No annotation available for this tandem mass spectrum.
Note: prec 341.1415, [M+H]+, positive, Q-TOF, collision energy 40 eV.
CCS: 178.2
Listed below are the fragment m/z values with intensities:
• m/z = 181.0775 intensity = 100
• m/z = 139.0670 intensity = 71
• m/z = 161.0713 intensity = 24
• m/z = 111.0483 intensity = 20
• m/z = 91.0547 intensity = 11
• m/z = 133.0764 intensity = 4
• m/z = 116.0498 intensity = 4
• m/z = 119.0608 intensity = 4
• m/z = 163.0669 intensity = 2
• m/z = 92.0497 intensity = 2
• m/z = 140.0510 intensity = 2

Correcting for [M+H]+, the parent compound comes out at 341.1415 - 1.0073 = 340.1342 Da.
Mass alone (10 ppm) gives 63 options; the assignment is C18H17FN4O2, error +2.0 ppm, RDBE 12.
Explained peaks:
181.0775 C9H10FN2O+, loss of C9H8N2O
161.0713 C9H9N2O+, loss of C9H9FN2O
139.0670 C7H8FN2+, loss of C11H10N2O2
133.0764 C8H9N2+, loss of C10H9FN2O2
116.0498 C8H6N+, loss of C10H12FN3O2
111.0483 C6H6FN+, loss of C12H12N3O2
91.0547 C7H7+, loss of C11H11FN4O2; benzyl/tropylium
Proposed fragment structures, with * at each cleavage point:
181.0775 *CNc1cc(NC(C)=O)ccc1F
161.0713 *c1nnc(Cc2ccccc2)o1
139.0670 *CNc1cc(N*)ccc1F
91.0547 *Cc1ccccc1
Structure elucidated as CC(=O)Nc1ccc(F)c(NCc2nnc(Cc3ccccc3)o2)c1; its formula is C18H17FN4O2.
